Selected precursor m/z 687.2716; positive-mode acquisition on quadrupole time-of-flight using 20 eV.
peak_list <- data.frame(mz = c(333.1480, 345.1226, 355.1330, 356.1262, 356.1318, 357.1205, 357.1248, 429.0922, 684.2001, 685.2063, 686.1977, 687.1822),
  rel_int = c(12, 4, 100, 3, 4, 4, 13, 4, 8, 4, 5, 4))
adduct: [2M+Na]+
formula: C14H24N2O5S
